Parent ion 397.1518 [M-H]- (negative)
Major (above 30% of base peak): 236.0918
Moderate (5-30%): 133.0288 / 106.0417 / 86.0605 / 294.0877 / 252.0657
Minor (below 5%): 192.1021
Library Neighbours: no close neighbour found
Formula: C20H22N4O5
Precursor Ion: C20H21N4O5-
Name: Camostat Mesilate
Smiles: CN(C)C(=O)COC(=O)Cc1ccc(OC(=O)c2ccc(N=C(N)N)cc2)cc1
Instrument: Orbitrap ID-X
Collision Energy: 30% (normalized)
